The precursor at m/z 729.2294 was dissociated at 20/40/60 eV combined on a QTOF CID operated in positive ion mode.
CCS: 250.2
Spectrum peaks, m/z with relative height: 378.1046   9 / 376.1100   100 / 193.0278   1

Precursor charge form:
[2M+Na]+
Molecular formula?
C19H19N3O2S
